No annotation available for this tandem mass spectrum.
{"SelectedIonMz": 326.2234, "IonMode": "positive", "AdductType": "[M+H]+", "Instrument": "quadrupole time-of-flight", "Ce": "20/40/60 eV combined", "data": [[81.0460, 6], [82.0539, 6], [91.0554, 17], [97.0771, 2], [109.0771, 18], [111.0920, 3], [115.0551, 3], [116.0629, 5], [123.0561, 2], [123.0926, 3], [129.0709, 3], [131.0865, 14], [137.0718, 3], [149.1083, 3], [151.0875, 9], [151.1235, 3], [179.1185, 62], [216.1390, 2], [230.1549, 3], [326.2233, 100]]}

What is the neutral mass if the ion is [M+H]+? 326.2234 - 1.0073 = 325.2161 Da.
With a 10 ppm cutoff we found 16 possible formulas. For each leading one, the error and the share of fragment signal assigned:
C17H28FN3O2 -1.3 ppm, 94%
C20H27N3O +2.2 ppm, 100%
C17H31N3OS -8.2 ppm, 94%
Formula C20H27N3O matches the most product ion signal (+2.2 ppm, 9 rings plus double bonds).
The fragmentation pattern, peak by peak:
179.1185 C10H15N2O+, loss of C10H13N
151.0875 C8H11N2O+, loss of C12H17N
131.0865 C10H11+, loss of C10H17N3O
109.0771 C6H9N2+, loss of C14H19NO
91.0554 C7H7+, loss of C13H21N3O; benzyl/tropylium
Final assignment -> (2S,3S)-2-(1-ethyl-1H-imidazol-2-yl)-N-(3-phenylcyclobutyl)oxan-3-amine, C20H27N3O, CCn1ccnc1C1OCCCC1NC1CC(c2ccccc2)C1
